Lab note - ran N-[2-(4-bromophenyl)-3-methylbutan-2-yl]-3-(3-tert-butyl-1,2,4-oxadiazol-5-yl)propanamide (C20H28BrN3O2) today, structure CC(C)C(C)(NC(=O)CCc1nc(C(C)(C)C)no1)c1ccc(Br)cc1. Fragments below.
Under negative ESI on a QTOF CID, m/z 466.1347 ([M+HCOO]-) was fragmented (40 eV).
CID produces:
78.9189 67
95.0247 12
264.1727 9
420.1257 100
422.1305 9
